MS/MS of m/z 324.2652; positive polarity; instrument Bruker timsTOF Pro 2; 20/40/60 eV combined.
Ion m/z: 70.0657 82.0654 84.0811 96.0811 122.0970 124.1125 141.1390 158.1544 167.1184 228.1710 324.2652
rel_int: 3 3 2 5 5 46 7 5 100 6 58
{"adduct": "[M+H]+", "formula": "C18H33N3O2", "smiles": "O=C(NCCOC1CCCCCC1)NC1CCN(C2CC2)CC1"}
